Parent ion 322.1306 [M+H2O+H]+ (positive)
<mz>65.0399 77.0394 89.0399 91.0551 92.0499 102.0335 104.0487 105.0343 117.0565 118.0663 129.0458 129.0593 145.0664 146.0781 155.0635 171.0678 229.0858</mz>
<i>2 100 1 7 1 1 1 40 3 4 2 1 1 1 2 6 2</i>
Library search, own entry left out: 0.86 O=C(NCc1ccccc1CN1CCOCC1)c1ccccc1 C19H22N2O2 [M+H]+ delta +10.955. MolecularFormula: C17H13N5O. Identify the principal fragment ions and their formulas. 171.0678 C9H7N4+, 118.0663 C8H8N+, 105.0343 C7H5O+, 77.0394 C6H5+. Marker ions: 105.0343 = benzoyl, 77.0394 = phenyl. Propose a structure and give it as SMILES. O=C(NCc1nc2c3ccccc3ncn2n1)c1ccccc1. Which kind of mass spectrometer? Bruker timsTOF Pro 2. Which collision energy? 60 eV. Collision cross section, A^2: 177.8.
